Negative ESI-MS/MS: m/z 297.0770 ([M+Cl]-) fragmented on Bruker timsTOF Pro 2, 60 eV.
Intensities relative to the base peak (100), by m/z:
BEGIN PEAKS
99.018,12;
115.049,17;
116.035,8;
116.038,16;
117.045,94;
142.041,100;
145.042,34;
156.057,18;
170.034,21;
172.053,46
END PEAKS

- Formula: C12H14N4O3
- Output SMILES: O=C(CNC(=O)c1ccc2[nH]ncc2c1)NCCO
- Identity: N-(2-hydroxyethyl)-2-[(1H-indazol-5-yl)formamido]acetamide
